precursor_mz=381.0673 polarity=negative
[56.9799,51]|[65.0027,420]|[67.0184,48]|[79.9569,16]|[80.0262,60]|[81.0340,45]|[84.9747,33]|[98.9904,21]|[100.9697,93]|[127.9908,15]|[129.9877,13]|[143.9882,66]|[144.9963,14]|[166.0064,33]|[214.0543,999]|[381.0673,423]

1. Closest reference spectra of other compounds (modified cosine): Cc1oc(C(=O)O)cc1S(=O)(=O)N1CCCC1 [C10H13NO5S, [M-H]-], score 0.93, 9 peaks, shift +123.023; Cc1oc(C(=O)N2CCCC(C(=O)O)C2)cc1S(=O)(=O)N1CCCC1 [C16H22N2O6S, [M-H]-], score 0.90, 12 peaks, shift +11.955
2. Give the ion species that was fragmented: [M-H]-
3. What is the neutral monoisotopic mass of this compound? 382.0754
4. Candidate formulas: C17H19ClN2O4S (-2.2 ppm), C12H16F2N4O6S (-3.4 ppm), C13H15ClN8O2S (+4.9 ppm); 95 CHNOPSFCl formulas within 5 ppm
5. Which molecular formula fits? C17H19ClN2O4S
6. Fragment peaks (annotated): 214.0543 C9H12NO3S-; 100.9697 C3HO2S-; 81.0340 C5H5O-
7. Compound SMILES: Cc1ccc(Cl)cc1NC(=O)c1cc(S(=O)(=O)N2CCCC2)c(C)o1
8. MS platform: Orbitrap ID-X
9. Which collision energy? NCE 20/30/60 merged
